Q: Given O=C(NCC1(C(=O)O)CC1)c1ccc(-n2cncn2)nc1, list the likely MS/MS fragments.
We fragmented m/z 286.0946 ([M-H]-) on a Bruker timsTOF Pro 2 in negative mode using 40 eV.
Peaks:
68.025  0.53
145.052  1.00
188.060  0.05
240.086  0.03
